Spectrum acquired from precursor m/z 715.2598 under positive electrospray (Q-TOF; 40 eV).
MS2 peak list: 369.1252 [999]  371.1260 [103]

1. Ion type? [2M+Na]+
2. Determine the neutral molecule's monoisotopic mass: 346.1351
3. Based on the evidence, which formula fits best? C18H22N2O3S
